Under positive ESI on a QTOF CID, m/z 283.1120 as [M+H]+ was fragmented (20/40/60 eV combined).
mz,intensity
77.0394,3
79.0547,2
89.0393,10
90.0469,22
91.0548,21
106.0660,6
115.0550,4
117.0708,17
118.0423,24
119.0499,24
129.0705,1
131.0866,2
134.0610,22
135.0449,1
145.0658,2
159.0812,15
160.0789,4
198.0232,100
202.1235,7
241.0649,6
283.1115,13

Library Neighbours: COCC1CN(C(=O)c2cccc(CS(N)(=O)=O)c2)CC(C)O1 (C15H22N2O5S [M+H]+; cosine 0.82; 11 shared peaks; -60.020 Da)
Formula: C13H18N2O3S
Rdbe: 6
Groups: amide, sulfonamide, benzene ring
Smiles: C=CCC(C)NC(=O)c1cccc(CS(N)(=O)=O)c1
Name: N-(pent-4-en-2-yl)-3-(sulfamoylmethyl)benzamide
